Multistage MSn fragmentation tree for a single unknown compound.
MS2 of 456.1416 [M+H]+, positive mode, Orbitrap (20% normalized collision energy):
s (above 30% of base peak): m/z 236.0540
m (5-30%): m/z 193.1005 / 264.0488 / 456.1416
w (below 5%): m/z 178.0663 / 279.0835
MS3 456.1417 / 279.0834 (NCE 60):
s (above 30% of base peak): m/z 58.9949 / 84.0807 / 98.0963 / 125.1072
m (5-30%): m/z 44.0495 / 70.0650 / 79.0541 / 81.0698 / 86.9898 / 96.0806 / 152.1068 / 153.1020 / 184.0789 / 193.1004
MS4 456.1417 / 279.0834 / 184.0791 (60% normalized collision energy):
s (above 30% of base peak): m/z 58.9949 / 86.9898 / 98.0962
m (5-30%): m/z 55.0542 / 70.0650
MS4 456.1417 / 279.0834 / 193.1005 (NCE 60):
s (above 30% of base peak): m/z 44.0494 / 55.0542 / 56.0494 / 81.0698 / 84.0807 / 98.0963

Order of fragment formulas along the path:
C20H27FN3O4S2+, minus C10H8FNO gives C10H19N2O3S2+, minus CH5NO2S gives C9H14NOS+
C20H27FN3O4S2+, minus C10H8FNO gives C10H19N2O3S2+, minus C3H2OS gives C7H17N2O2S+
Empirical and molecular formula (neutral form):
C20H26FN3O4S2
Structure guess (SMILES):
CS(=O)(=O)NCC1CCCCN1C(=O)C1CSC2(c3ccc(F)cc3)CCC(=O)N12
